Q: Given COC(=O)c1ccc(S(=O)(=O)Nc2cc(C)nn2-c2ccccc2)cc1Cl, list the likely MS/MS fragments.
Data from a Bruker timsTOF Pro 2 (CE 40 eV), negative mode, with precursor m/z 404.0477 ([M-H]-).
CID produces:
111.0000 3
117.0455 2
141.0114 3
149.0038 5
171.0801 3
172.0880 3
173.9987 7
185.0010 12
192.9938 2
207.0092 5
208.0169 30
232.9673 4
233.0123 100
247.0278 10
260.0481 4
340.0854 11
404.0469 8
